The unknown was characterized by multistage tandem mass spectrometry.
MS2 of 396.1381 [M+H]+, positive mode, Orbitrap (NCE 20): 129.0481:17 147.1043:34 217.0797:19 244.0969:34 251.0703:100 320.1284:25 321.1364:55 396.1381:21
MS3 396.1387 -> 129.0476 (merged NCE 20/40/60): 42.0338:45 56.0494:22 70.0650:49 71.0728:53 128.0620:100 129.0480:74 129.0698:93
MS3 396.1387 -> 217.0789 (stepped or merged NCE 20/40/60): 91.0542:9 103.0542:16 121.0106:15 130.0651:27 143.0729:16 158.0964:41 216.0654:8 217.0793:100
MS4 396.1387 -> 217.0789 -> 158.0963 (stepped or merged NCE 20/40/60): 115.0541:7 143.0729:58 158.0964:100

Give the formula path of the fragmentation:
C21H22N3O3S+ -(C16H13NO3)-> C5H9N2S+
C21H22N3O3S+ -(C9H9NO3)-> C12H13N2S+ -(CHNS)-> C11H12N+
Formula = C21H21N3O3S
Smiles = c1cccc(C(CC(CC)=NNC(N)=S)c2c(O)c3ccccc3oc2=O)c1
Name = 3-{3-[(aminocarbothioyl)hydrazono]-1-phenylpentyl}-4-hydroxy-2H-chromen-2-one
